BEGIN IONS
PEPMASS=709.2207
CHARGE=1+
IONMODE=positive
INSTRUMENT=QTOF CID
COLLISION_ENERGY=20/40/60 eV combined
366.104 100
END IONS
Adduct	[2M+Na]+
Formula	C15H16F3N3O3
